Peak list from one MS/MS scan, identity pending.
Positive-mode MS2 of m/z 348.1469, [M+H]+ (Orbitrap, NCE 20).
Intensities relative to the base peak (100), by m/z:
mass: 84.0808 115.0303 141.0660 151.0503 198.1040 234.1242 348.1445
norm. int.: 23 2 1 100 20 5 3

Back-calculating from [M+H]+, 348.1469 - 1.0073 yields a neutral mass of 347.1396 Da.
Of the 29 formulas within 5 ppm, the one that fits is C16H18FN5O3 (+0.7 ppm, RDBE 10).
Fragment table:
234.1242 C12H16N3O2+, loss of C4H3FN2O
198.1040 C9H13FN3O+, loss of C7H6N2O2
151.0503 C7H7N2O2+, loss of C9H12FN3O
84.0808 C5H10N+, loss of C11H9FN4O3; tetrahydropyridinium (piperidine type)
The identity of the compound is Cc1cc(=O)n(CC(=O)N2CCC(Oc3ncc(F)cn3)CC2)cn1, formula C16H18FN5O3.
